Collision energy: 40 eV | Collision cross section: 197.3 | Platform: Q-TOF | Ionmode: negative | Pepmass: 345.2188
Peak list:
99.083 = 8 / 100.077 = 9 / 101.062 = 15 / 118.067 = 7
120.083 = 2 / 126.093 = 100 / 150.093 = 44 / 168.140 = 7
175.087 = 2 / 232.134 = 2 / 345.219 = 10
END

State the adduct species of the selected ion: [M-H]-. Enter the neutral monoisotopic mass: 346.2256. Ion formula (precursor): C20H29N2O3-. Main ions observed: 168.140 C10H18NO-; 150.093 C9H12NO-; 126.093 C7H12NO-; 100.077 C5H10NO-; 99.083 C6H11O-. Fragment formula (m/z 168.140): C10H18NO-. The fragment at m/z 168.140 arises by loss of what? C10H11NO2. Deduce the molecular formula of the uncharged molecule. C20H30N2O3. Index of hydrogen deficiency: 7. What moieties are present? amide, methoxy, benzene ring, piperidine. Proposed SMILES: COC(C)c1cccc(NC(=O)C2CCCN(C(=O)C(C)(C)C)C2)c1.
